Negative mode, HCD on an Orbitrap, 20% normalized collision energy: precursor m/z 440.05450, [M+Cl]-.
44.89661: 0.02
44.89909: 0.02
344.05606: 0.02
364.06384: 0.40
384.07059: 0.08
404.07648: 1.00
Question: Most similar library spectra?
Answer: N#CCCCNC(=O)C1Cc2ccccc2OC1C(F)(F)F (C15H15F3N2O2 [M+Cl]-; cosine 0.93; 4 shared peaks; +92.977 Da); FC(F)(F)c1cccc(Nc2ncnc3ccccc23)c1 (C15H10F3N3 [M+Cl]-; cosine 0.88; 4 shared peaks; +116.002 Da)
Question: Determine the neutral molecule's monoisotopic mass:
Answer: 405.0856
Question: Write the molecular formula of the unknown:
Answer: C20H15ClF3N3O
Question: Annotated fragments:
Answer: 404.07648 C20H14ClF3N3O-; 384.07059 C20H13ClF2N3O-; 364.06384 C20H12ClFN3O-
Question: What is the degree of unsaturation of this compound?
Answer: 13
Question: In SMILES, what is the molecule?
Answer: N#Cc1ccc(C2(C3CC3)c3cc(Cl)ccc3NC(=O)N2CC(F)(F)F)cc1
